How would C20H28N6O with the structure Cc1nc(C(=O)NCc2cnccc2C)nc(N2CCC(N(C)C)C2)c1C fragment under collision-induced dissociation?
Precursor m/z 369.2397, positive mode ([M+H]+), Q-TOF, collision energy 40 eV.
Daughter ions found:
106.066	100
324.183	84
298.167	48
369.241	40
174.103	37
296.151	37
204.138	34
341.209	32
306.172	29
284.151	24
264.183	24
176.119	21
148.088	21
149.072	18
150.104	14
CCS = 193.8
